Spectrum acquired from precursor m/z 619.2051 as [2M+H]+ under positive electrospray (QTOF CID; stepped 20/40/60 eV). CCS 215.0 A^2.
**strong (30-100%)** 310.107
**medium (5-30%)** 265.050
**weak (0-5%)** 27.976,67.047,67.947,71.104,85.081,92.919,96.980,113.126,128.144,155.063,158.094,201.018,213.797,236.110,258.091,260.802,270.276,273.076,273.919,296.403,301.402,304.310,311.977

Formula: C13H15F4NO3
Translate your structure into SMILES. COc1ccc(OCC(F)(F)C(F)F)c(C(=O)N(C)C)c1
